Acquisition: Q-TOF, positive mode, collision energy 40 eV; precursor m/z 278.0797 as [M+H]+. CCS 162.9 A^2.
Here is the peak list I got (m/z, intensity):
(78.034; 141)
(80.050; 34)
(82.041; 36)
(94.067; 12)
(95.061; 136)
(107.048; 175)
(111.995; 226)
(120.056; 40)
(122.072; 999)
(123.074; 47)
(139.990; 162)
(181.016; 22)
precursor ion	C12H13ClN5O+
formula	C12H12ClN5O
groups	amide; pyridine; aryl chloride
smiles	O=C(NC1(c2nnc[nH]2)CCC1)c1ccc(Cl)cn1
name	5-chloro-N-[1-(4H-1,2,4-triazol-3-yl)cyclobutyl]pyridine-2-carboxamide
